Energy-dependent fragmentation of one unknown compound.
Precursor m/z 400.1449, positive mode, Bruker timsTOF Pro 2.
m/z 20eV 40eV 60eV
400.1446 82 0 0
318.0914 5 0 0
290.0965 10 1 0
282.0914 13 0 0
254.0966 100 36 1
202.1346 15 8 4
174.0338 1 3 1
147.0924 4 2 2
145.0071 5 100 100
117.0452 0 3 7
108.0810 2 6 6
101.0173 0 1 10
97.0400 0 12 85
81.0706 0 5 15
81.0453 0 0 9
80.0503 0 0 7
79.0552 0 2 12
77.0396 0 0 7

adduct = [M+H]+
formula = C19H21N5O3S
smiles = Cn1nccc1S(=O)(=O)N1CC2CCCC2(c2nc(-c3ccccc3)no2)C1
